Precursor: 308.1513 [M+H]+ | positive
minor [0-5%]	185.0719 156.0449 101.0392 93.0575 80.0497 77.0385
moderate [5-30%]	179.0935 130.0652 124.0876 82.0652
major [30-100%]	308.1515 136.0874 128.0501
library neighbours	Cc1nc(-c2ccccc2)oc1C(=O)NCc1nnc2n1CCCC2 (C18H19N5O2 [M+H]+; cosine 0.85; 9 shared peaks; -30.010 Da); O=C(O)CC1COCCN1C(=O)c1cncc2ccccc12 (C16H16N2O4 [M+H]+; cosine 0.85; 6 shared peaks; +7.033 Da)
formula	C17H17N5O
precursor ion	C17H18N5O+
name	N-({5H,6H,7H,8H-[1,2,4]triazolo[4,3-a]pyridin-3-yl}methyl)isoquinoline-1-carboxamide
smiles	O=C(NCc1nnc2n1CCCC2)c1nccc2ccccc12
instrument	Bruker timsTOF Pro 2
collision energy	20/40/60 eV combined
ccs	175.8
